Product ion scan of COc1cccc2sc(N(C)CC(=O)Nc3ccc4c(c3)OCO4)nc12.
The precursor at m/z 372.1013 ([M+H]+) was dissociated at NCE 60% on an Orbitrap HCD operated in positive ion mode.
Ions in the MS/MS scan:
<peaks>
x:207.0588, height:100
x:166.0322, height:35
x:151.0086, height:20
x:192.0353, height:13
x:191.0274, height:7
x:165.0244, height:3
</peaks>
